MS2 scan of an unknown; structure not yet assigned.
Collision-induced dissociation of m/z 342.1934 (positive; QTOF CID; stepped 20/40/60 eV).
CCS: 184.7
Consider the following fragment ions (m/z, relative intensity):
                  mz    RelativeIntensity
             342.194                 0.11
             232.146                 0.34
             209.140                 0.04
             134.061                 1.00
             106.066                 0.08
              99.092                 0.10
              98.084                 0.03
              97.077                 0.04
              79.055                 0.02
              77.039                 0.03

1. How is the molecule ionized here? [M+H]+
2. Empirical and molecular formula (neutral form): C18H23N5O2
3. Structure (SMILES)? Cc1cnccc1CC(=O)N1CCN(C)C(c2nc(C3CC3)no2)C1
